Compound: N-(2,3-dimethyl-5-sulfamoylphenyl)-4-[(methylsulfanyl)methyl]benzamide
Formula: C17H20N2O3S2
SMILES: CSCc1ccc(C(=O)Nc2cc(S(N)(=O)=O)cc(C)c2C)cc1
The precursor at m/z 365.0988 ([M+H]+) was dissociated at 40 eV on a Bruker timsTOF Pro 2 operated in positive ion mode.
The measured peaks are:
266.0998:120[C17H16NS+] 251.0760:100 237.1159:584[C16H15NO+] 236.1073:54[C16H14NO+] 235.1236:61 220.1128:138[C16H14N+] 219.1036:64 208.1126:73[C15H14N+] 194.0277:278[C9H8NO2S+] 192.0483:302 165.0373:606[C9H9OS+] 164.0528:117[C9H10NS+] 162.0549:59 161.0716:134 146.0601:187[C9H8NO+] 134.0611:87[C8H8NO+] 119.0494:999[C8H7O+] 118.0422:201[C8H6O+] 107.0502:86[C7H7O+] 91.0549:207[C7H7+]
Collision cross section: 196.3
